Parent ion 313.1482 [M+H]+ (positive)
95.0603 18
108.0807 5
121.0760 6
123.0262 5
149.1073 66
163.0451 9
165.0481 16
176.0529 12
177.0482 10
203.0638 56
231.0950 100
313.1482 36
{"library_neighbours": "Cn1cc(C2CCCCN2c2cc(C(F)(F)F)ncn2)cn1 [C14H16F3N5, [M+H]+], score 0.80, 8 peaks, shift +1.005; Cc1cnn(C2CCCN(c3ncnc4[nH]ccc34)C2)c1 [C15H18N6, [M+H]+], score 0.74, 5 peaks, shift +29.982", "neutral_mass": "312.1409", "candidate_formulas": "C17H20N4S (+0.2 ppm), C13H25FO5S (+0.8 ppm), C16H22ClFN2O (+1.5 ppm), C15H22FN2O2P (+2.0 ppm); 15 CHNOPSFCl formulas within 5 ppm", "formula": "C17H20N4S", "precursor_ion": "C17H21N4S+", "fragments": "231.0950 C13H15N2S+; 203.0638 C11H11N2S+; 177.0482 C9H9N2S+; 176.0529 C10H10NS+; 165.0481 C8H9N2S+; 149.1073 C9H13N2+; 121.0760 C7H9N2+; 95.0603 C5H7N2+", "groups": "benzene ring; piperidine; pyrazole; thiazole", "smiles": "Cc1cccc2sc(N3CCCCC3c3cnn(C)c3)nc12", "instrument": "Orbitrap ID-X, MSn scans merged into one pseudo-MS2", "collision_energy": "NCE 20/30/40/60 merged"}
